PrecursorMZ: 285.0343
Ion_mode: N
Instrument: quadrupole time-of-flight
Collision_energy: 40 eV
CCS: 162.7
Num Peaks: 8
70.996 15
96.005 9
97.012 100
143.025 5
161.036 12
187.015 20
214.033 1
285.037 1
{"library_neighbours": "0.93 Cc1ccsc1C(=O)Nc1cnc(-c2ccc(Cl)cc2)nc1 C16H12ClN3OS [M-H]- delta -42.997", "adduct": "[M-H]-", "formula": "C14H10N2O3S", "fragments": "187.015 C9H3N2O3-; 161.036 C8H5N2O2-; 143.025 C8H3N2O-; 97.012 C5H5S-; 96.005 C5H4S-", "rdbe": "11", "smiles": "Cc1ccsc1C(=O)Nc1cccc2c1C(=O)NC2=O"}
